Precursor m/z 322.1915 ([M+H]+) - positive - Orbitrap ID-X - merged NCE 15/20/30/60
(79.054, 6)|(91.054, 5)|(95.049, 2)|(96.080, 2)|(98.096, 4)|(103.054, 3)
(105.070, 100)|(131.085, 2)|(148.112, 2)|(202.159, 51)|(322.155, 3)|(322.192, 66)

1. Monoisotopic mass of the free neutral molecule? 321.1841
2. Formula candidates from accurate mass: C20H23N3O (+0.3 ppm), C12H24F5N3O (+0.8 ppm), C17H24FN3O2 (-3.2 ppm), C15H23F4N3 (+4.4 ppm); 8 CHNOPSFCl formulas within 5 ppm
3. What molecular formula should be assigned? C20H23N3O
4. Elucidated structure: c1(OCC2CCCN(Cc3ccccc3C)C2)cc(C#N)ccn1
